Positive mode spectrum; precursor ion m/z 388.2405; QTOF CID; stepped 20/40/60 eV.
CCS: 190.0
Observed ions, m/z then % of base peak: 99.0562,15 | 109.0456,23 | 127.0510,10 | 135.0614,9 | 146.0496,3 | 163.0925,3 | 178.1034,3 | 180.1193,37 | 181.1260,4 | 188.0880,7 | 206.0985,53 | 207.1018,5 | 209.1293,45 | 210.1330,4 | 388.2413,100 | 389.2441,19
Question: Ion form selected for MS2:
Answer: [M+H]+
Question: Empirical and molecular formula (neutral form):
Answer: C22H30FN3O2
Question: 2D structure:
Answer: O=C(NC1CCN(C2CCCCC2)C1=O)N1CCCC1Cc1ccc(F)cc1
